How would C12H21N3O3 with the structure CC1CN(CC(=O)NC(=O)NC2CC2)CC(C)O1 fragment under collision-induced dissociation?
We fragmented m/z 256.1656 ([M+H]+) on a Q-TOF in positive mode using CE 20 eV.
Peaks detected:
(128.107, 323) [C7H14NO+],
(141.066, 33) [C6H9N2O2+],
(173.129, 166) [C8H17N2O2+],
(199.108, 999) [C9H15N2O3+],
(256.167, 31) [C12H22N3O3+]
CCS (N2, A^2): 160.6
